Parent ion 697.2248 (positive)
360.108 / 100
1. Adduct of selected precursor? [2M+Na]+
2. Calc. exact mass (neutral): 337.1175
3. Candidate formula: C17H15N5O3
4. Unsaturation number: 13
5. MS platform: Bruker timsTOF Pro 2
6. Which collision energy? 20 eV
7. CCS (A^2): 234.6
